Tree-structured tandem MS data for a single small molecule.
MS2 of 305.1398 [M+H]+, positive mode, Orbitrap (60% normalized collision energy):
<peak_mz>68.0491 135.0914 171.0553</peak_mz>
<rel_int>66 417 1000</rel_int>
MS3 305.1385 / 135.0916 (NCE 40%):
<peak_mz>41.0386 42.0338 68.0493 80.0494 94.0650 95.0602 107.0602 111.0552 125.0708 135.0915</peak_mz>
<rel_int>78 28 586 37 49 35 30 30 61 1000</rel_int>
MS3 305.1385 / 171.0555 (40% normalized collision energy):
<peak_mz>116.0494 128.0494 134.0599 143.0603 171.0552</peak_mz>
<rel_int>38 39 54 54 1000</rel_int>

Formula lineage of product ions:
C18H17N4O+, minus C10H6N2O gives C8H11N2+
C18H17N4O+, minus C8H10N2 gives C10H7N2O+
{"formula": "C18H16N4O", "smiles": "c1(NC(=O)c2cc(C)nc(C3CC3)n2)cccc2ncccc12"}
